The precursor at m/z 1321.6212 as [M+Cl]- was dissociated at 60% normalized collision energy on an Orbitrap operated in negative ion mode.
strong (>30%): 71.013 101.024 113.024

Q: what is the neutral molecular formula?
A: C60H102O29
Q: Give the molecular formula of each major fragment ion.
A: 113.024 C5H5O3-, 101.024 C4H5O3-, 71.013 C3H3O2-
Q: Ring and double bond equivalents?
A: 10
Q: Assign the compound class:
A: Steroidal glycosides
Q: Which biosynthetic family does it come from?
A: Terpenoids / Triterpenoids / Cucurbitane triterpenoids
Q: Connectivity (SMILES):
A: CC(CCC(OC1OC(COC2OC(CO)C(O)C(O)C2O)C(O)C(O)C1OC1OC(CO)C(O)C(O)C1O)C(C)(C)O)C1CCC2(C)C3CC=C4C(CCC(OC5OC(COC6OC(CO)C(O)C(O)C6O)C(O)C(O)C5O)C4(C)C)C3(C)C(O)CC12C
Q: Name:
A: Mogroside V
Q: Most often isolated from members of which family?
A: Cucurbitaceae
